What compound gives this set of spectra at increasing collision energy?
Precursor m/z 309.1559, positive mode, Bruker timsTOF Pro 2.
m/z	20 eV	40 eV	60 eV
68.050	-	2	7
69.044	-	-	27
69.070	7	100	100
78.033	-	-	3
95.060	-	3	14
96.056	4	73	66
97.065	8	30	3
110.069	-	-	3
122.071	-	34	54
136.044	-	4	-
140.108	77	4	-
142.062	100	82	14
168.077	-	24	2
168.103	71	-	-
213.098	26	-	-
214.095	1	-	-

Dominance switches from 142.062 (C5H8N3O2+) to 69.070 (C5H9+) across the collision energy range.
1. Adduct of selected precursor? [M+H]+
2. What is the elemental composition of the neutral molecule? C14H20N4O4
3. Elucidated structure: c1c(NC(=O)C(C)NC(=O)C2CCCC2)cnn1CC(=O)O
